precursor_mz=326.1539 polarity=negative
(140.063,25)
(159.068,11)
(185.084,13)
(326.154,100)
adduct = [M-H]-
formula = C16H18FN7
rdbe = 11
smiles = CCc1ncnc(N2CCN(c3ncnc4cc[nH]c34)CC2)c1F
instrument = Orbitrap ID-X
collision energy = NCE 20
